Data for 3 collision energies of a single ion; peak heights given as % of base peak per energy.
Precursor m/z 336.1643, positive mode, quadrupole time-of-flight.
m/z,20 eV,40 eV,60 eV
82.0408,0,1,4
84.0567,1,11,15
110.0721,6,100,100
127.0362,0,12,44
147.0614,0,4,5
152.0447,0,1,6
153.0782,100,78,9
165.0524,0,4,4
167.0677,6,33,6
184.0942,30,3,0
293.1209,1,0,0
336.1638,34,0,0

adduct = [M+H]+
formula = C16H19F2N5O
smiles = CC(NC(=O)N1CC(Cc2ccc(F)c(F)c2)C1)c1nncn1C
